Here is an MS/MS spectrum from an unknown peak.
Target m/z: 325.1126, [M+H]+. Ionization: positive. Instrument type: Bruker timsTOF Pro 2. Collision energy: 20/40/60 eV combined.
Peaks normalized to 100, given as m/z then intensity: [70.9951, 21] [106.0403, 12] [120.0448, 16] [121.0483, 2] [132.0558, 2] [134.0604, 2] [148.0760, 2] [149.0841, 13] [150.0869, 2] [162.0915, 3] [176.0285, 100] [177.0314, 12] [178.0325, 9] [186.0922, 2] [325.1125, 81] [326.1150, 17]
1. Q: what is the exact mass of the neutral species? 324.1045
2. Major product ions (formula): 176.0285 C8H6N3S+, 120.0448 C7H6NO+
3. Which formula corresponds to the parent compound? C17H16N4OS
4. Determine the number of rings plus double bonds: 12
5. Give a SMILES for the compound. CC1CN(Cc2csc(-c3ncccn3)n2)c2ccccc2O1
